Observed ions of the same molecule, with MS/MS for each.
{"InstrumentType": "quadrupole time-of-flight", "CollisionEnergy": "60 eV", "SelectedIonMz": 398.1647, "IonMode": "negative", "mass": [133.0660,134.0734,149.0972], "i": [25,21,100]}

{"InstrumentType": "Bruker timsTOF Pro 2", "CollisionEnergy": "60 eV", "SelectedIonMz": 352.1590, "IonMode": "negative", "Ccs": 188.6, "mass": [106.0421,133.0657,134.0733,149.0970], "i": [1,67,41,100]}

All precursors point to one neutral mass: 353.1665 from 398.1647 as [M+HCOO]-; 353.1663 from 352.1590 as [M-H]-.
Provide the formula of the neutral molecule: C18H27NO4S
Which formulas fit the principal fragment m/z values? from the [M-H]- precursor, 149.0970 C10H13O-; 134.0733 C9H10O-; 133.0657 C9H9O-
Structure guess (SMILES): CC(C)(C)c1cccc(OCCNC(=O)C2CCS(=O)(=O)CC2)c1
